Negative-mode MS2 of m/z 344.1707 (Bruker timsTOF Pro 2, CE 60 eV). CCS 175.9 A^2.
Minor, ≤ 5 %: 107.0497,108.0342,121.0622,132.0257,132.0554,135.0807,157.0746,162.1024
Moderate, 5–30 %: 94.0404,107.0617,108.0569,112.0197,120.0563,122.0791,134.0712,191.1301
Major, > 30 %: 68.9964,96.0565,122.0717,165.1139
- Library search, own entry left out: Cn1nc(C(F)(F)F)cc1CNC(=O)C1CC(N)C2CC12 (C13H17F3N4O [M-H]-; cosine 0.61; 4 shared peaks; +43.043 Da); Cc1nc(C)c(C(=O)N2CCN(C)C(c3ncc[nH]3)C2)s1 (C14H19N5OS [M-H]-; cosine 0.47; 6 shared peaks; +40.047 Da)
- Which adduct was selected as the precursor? [M-H]-
- Neutral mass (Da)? 345.1776
- Elemental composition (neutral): C15H22F3N5O
- Annotate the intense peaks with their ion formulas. 191.1301 C10H15N4-, 165.1139 C8H13N4-, 122.0717 C6H8N3-, 96.0565 C4H6N3-, 68.9964 CF3-
- Precursor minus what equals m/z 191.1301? C5H6F3NO
- rdbe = 6
- Best-matching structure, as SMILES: CCC(NC(=O)N1CCCC(c2nnc3n2CCC3)C1)C(F)(F)F
